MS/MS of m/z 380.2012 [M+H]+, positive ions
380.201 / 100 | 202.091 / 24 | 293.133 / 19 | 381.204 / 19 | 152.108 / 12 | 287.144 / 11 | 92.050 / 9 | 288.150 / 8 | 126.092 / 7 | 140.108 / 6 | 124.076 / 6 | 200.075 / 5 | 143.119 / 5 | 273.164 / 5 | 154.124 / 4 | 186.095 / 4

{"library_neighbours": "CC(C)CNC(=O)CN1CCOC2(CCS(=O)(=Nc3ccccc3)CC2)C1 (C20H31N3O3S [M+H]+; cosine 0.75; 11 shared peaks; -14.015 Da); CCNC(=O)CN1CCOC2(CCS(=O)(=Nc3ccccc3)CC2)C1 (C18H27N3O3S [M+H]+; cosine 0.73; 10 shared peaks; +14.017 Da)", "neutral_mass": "379.1930", "candidate_formulas": "C24H26FNO2 (-2.2 ppm), C19H29N3O3S (+2.5 ppm), C16H27F2N3O5 (+5.4 ppm); 52 CHNOPSFCl formulas within 10 ppm", "formula": "C19H29N3O3S", "groups": "amide; tertiary amine; benzene ring; morpholine", "smiles": "CCN(C)C(=O)CN1CCOC2(CCS(=O)(=Nc3ccccc3)CC2)C1", "instrument": "Bruker timsTOF Pro 2", "collision_energy": "stepped 20/40/60 eV", "ccs": "191.6"}
